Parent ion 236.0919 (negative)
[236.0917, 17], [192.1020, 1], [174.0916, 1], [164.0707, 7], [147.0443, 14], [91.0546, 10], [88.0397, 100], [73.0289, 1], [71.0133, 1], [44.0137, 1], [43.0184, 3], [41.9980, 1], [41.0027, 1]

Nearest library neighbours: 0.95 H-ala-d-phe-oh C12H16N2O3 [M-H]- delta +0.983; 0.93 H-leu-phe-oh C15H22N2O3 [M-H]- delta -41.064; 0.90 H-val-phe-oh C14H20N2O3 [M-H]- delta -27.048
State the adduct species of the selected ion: [M-H]-
From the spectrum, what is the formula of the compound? C12H15NO4
Main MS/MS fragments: 147.0443 C9H7O2-, 91.0546 C7H7-, 88.0397 C3H6NO2-
Neutral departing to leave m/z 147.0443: C3H7NO2
What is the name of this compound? N-lactoyl-phenylalanine
Structure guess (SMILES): CC(O)C(=O)NC(Cc1ccccc1)C(=O)O
Which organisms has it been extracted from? Mus musculus, Homo sapiens and others
Instrument: Orbitrap ID-X
Collision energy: 30% (normalized)
